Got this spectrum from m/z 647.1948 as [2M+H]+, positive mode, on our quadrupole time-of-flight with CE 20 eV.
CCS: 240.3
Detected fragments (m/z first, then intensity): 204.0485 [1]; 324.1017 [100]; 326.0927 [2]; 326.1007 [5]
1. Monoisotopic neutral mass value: 323.0940
2. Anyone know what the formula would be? C14H17N3O4S
3. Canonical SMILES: CC(NS(=O)(=O)c1cnn2c1OCCC2)c1cccc(O)c1
4. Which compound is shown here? N-[(1R)-1-(3-hydroxyphenyl)ethyl]-5H,6H,7H-pyrazolo[3,2-b][1,3]oxazine-3-sulfonamide
